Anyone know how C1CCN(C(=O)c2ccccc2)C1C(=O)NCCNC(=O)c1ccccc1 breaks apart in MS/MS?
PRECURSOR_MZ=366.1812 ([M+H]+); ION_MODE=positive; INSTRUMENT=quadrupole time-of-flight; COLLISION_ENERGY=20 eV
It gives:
174.092 | 100 C11H12NO+
202.087 | 79 C12H12NO2+
105.035 | 14 C7H5O+
366.182 | 4 C21H24N3O3+
348.172 | 2 C21H22N3O2+
